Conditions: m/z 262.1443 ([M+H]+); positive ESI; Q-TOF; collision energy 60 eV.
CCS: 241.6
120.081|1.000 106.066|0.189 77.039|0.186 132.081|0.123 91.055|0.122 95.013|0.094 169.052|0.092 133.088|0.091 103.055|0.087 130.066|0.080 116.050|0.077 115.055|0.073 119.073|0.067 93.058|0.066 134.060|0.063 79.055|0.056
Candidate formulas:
C15H19NO3 (+2.0 ppm), C13H21F2NS (+2.9 ppm), C10H20ClN5O (+5.3 ppm), C8H16FN7O2 (+7.9 ppm); 9 CHNOPSFCl formulas within 10 ppm
Formula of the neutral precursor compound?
C15H19NO3
What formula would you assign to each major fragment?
132.081 C9H10N+, 106.066 C7H8N+, 77.039 C6H5+
Annotated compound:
1-{methyl[4-(propan-2-yl)phenyl]carbamoyl}cyclopropane-1-carboxylic acid
Annotated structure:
CC(C)c1ccc(N(C)C(=O)C2(C(=O)O)CC2)cc1
